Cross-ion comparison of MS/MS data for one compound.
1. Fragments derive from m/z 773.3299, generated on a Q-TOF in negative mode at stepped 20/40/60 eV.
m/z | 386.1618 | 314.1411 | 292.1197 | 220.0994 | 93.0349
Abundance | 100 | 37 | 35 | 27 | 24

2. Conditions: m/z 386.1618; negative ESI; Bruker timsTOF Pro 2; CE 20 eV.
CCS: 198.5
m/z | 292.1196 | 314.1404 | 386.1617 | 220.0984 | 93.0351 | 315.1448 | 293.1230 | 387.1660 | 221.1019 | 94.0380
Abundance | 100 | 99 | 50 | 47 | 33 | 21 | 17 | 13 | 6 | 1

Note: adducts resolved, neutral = 387.1686 from 773.3299 as [2M-H]-, 387.1691 from 386.1618 as [M-H]-.
- Deduce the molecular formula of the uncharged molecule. C21H25NO6
- Top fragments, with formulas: from the [M-H]- precursor, 314.1404 C18H20NO4-; 292.1196 C15H18NO5-; 220.0984 C12H14NO3-; 93.0351 C6H5O-
- SMILES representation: Cc1oc(C(=O)N(CCC(=O)O)C2CCOCC2)cc1COc1ccccc1
